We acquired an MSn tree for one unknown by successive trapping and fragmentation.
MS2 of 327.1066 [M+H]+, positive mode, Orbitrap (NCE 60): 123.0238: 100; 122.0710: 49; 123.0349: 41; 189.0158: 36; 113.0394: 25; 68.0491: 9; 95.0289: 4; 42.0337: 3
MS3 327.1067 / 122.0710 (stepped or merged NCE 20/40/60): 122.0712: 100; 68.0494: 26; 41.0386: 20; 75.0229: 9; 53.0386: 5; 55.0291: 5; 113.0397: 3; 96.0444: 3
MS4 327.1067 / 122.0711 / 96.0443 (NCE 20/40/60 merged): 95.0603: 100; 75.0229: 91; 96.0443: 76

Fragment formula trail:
C14H14F3N4O2+, minus C8H6F3NO2 gives C6H8N3+
{"formula": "C14H13F3N4O2", "smiles": "O=C(NC1CCCn2ncnc21)c1ccccc1OC(F)(F)F"}
